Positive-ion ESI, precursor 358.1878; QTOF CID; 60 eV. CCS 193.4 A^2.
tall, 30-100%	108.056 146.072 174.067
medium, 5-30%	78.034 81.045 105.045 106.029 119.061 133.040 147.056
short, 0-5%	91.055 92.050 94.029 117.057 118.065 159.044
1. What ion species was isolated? [M+H]+
2. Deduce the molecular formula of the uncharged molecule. C18H23N5O3
3. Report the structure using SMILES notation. Cc1cc2ncc(C(=O)NC3CCC(=O)NC3C3CCCO3)c(C)n2n1
4. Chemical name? 2,7-dimethyl-N-[(2S,3S)-6-oxo-2-(oxolan-2-yl)piperidin-3-yl]pyrazolo[1,5-a]pyrimidine-6-carboxamide
